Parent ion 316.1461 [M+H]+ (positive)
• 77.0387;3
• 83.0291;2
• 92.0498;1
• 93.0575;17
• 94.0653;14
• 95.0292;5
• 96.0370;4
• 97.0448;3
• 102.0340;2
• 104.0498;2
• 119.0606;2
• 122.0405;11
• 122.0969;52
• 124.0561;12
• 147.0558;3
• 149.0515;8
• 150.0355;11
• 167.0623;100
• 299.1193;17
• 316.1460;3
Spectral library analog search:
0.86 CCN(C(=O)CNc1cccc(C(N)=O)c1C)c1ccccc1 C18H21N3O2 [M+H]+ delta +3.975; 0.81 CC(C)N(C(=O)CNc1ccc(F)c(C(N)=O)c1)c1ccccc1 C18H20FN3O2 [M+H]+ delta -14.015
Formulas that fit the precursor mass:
C18H22NO2P (0.0 ppm), C17H18FN3O2 (+1.6 ppm), C10H26N3O4PS (+2.1 ppm), C12H21N5O3S (+7.3 ppm); 34 CHNOPSFCl formulas within 10 ppm
Which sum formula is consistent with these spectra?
C17H18FN3O2
Calculated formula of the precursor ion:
C17H19FN3O2+
What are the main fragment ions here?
167.0623 C8H8FN2O+, 122.0969 C8H12N+, 93.0575 C6H7N+
Which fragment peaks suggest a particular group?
77.0387 = phenyl
Molecular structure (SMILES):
CCN(C(=O)CNc1ccc(F)c(C(N)=O)c1)c1ccccc1
Instrument:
Bruker timsTOF Pro 2
Energy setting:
20/40/60 eV combined
Collision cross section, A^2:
169.1
